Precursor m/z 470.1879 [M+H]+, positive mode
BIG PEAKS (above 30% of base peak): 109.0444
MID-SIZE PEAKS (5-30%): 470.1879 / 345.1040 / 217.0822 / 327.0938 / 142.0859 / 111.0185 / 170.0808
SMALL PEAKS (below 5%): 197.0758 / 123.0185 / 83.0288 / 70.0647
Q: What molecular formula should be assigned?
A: C25H25F2N3O4
Q: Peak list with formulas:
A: 327.0938 C18H13F2N2O2+, 170.0808 C8H12NO3+, 142.0859 C7H12NO2+, 109.0444 C7H6F+
Q: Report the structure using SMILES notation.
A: COC(=O)C1CCN(C(=O)c2cn(Cc3cccc(F)c3)nc2OCc2cccc(F)c2)CC1
Q: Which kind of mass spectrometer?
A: Orbitrap ID-X
Q: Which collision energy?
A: merged NCE 20/30/60
